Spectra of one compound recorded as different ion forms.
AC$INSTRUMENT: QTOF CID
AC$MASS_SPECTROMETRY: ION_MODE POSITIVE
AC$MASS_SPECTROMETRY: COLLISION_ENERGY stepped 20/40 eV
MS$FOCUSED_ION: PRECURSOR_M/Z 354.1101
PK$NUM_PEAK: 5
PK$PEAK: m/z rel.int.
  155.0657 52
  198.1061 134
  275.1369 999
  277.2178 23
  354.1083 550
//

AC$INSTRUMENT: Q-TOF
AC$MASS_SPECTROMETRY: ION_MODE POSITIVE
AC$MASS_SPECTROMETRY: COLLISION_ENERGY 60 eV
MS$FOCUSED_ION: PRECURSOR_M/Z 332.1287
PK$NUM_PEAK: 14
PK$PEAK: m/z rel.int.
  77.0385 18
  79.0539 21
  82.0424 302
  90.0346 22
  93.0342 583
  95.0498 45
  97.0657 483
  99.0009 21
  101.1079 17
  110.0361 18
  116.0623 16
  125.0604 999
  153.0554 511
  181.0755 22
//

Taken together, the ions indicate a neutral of 331.1209 from 354.1101 as [M+Na]+; 331.1214 from 332.1287 as [M+H]+.
Predicted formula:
C13H21N3O5S
Top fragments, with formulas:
from the [M+H]+ precursor, 153.0554 C8H9O3+; 125.0604 C7H9O2+; 97.0657 C6H9O+; 95.0498 C6H7O+; 93.0342 C6H5O+
SMILES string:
COC(=O)c1oc(CN2CCCN(S(N)(=O)=O)CC2)cc1C
